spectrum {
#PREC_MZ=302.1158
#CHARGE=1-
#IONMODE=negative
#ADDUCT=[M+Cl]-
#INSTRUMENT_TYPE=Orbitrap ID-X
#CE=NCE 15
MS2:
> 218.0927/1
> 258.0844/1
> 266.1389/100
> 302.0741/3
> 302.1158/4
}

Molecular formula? C14H21NO4. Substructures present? carboxylic acid; amide; piperidine. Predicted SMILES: O=C(O)C1CCCN(C(=O)C2CC23CCOCC3)C1.
